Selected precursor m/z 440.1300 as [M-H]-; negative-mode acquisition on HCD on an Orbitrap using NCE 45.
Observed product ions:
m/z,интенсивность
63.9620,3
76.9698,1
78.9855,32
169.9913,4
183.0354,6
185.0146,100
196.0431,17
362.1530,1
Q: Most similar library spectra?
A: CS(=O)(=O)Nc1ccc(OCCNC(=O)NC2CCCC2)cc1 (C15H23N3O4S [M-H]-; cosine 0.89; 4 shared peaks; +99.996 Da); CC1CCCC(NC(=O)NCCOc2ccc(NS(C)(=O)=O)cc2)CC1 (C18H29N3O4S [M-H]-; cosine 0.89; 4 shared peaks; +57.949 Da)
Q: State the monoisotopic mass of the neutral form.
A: 441.1392
Q: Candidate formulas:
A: C15H26ClF5N3O2P (+0.3 ppm), C20H28NO6PS (-0.5 ppm), C19H27N3O5S2 (-4.4 ppm); 113 CHNOPSFCl formulas within 5 ppm
Q: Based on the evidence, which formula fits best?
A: C19H27N3O5S2
Q: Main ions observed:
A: 196.0431 C9H10NO2S-, 185.0146 C7H7NO3S-, 78.9855 CH3O2S-
Q: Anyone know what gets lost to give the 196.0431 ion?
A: C10H16N2O3S
Q: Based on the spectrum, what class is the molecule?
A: Benzene and substituted derivatives / Sulfanilides
Q: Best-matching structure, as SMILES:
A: c1(OCCN(C)CCc2ccc(NS(C)(=O)=O)cc2)ccc(NS(C)(=O)=O)cc1
Q: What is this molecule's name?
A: Dofetilide
